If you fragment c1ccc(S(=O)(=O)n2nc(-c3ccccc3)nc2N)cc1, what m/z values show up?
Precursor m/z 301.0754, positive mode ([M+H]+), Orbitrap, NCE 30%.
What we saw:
77.039 3 C6H5+
95.049 23
105.045 10
141.000 24 C6H5O2S+
160.074 100 C8H8N4+
301.075 24 C14H13N4O2S+
